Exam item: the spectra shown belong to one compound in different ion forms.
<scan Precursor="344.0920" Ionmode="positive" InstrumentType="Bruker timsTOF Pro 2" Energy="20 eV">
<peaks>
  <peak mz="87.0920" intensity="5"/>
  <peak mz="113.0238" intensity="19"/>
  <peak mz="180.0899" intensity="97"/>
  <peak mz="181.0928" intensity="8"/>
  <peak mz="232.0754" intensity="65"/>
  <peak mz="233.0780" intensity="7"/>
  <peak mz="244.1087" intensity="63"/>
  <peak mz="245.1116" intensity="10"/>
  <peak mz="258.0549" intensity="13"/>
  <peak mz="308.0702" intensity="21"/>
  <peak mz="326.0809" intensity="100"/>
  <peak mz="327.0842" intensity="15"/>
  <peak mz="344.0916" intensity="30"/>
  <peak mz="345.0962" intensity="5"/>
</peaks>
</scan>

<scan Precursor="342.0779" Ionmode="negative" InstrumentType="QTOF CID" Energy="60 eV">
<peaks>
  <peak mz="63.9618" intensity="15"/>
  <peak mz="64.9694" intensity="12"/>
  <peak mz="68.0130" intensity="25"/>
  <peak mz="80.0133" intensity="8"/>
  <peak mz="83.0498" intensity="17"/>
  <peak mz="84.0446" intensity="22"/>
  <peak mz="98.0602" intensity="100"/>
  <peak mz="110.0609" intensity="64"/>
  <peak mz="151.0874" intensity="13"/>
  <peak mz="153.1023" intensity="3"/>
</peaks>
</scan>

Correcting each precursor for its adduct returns 343.0847 from 344.0920 as [M+H]+, 343.0852 from 342.0779 as [M-H]-.
Based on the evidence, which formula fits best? C13H17N3O6S. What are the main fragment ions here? from the [M-H]- precursor, 110.0609 C6H8NO-; 98.0602 C5H8NO-; 84.0446 C4H6NO-; 83.0498 C5H7O-; 68.0130 C3H2NO-. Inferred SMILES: O=C(O)C1(C(=O)N2CCN(S(=O)(=O)Cc3ccon3)CC2)CC1.
